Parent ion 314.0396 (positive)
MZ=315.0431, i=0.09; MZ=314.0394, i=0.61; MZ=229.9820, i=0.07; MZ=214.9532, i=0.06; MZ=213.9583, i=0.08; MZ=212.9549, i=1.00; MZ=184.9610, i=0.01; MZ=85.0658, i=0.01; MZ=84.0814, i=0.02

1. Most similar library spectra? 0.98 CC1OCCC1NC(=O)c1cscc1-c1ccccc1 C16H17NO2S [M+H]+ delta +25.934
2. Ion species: [M+H]+
3. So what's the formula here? C13H16BrNO3
4. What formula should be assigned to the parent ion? C13H17BrNO3+
5. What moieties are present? amide; methoxy; benzene ring; aryl bromide
6. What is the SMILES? N(C(=O)c1cc(OC)ccc1Br)C1CCOC1C
7. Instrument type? Bruker timsTOF Pro 2
8. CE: 20 eV
9. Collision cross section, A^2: 159.1
